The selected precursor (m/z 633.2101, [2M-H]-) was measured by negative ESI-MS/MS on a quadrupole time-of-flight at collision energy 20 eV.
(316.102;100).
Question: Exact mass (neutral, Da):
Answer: 317.1086
Question: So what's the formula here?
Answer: C17H19NO3S
Question: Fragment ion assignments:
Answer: 316.102 C17H18NO3S-
